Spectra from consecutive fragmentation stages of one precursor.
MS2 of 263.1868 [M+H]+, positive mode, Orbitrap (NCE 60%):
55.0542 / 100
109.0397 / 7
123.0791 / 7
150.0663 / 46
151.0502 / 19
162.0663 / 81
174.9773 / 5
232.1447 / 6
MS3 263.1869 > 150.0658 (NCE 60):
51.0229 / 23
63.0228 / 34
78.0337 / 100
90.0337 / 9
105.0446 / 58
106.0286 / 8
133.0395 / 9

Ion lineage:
C14H23N4O+ -(C7H15N)-> C7H8N3O+
Neutral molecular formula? C14H22N4O. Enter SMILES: CNC(=O)Nc1cnc(N2CCCCC2C)c(C)c1.
